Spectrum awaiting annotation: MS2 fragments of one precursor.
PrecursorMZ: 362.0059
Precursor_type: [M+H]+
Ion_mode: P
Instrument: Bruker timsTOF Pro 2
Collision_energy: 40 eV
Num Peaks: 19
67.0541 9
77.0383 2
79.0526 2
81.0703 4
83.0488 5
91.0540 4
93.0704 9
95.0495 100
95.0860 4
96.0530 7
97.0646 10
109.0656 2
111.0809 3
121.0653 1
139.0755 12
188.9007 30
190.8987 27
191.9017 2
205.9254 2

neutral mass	360.9983
precursor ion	C13H17BrNO4S+
fragments	188.9007 C5H2BrOS+; 139.0755 C8H11O2+; 95.0495 C6H7O+
formula	C13H16BrNO4S
rdbe	6
groups	carboxylic acid, amide, thiophene, aryl bromide
smiles	O=C(NCC(C(=O)O)C1CCOCC1)c1cc(Br)cs1
